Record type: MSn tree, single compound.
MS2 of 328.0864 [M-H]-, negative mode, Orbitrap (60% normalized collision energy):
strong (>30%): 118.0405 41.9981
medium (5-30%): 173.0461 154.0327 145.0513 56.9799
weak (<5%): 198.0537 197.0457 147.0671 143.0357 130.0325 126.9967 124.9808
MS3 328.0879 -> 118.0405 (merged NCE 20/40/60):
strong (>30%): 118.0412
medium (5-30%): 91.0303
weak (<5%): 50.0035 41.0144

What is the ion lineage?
C15H14N5O2S- -(C9H10N2O2S)-> C6H4N3-
formula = C15H15N5O2S
smiles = O=C(NCc1nc2ncccc2[nH]1)c1csc(C2CCCO2)n1
